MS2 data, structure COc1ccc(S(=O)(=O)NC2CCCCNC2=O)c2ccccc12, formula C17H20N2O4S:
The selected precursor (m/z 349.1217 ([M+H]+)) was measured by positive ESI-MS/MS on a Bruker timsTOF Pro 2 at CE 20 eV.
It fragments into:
m=157.066 h=37.3; m=173.061 h=44.4; m=191.049 h=89.0; m=205.032 h=3.7; m=221.027 h=100.0; m=304.101 h=5.1; m=331.112 h=11.0; m=349.123 h=15.1
CCS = 179.1
